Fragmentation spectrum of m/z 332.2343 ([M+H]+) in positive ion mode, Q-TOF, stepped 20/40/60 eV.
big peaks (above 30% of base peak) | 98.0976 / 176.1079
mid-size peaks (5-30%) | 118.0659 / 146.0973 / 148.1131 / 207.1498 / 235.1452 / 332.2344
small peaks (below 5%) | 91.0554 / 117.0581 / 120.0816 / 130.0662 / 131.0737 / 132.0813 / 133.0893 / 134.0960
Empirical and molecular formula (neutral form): C19H29N3O2. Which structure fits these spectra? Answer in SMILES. CN(Cc1ccccc1N1CCOCC1)C(=O)C1(C)CCCCN1.
